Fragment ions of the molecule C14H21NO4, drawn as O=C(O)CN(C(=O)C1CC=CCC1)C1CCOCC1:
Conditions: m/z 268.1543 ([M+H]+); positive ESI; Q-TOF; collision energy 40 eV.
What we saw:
{"peaks": [[67.055, 3, "C5H7+"], [77.039, 6, "C6H5+"], [79.055, 33, "C6H7+"], [81.070, 100, "C6H9+"], [85.065, 4, "C5H9O+"], [88.040, 11, "C3H6NO2+"], [160.097, 5, "C7H14NO3+"]]}
CCS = 160.2
